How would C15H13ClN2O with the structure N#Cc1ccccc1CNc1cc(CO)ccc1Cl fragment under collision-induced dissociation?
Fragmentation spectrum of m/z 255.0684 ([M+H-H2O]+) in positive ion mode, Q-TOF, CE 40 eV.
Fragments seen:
>30%	219.092; 220.099
5-30%	165.070; 191.072; 192.081; 193.089; 204.081; 218.083; 227.049
<5%	116.052; 203.071
